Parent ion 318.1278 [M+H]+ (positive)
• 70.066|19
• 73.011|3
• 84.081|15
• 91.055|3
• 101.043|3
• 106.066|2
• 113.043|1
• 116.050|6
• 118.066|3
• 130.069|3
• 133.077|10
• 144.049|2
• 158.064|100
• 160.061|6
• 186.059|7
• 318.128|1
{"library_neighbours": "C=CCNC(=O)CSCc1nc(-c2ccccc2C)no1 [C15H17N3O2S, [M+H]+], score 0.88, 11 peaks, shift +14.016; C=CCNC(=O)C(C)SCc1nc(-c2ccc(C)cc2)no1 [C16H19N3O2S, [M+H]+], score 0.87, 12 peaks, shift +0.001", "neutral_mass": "317.1198", "candidate_formulas": "C12H22ClF2NO4 (-0.1 ppm), C16H19N3O2S (+2.3 ppm), C12H25ClFNO3S (-7.1 ppm); 50 CHNOPSFCl formulas within 10 ppm", "formula": "C16H19N3O2S", "precursor_ion": "C16H20N3O2S+", "fragments": "158.064 C7H12NOS+; 133.077 C8H9N2+; 84.081 C5H10N+; 73.011 C3H5S+; 70.066 C4H8N+", "rdbe": "9", "groups": "amide; thioether; benzene ring", "smiles": "C(C)(SCc1nc(-c2ccccc2C)no1)C(=O)NCC=C", "instrument": "Bruker timsTOF Pro 2", "collision_energy": "20/40/60 eV combined", "ccs": "173.7"}
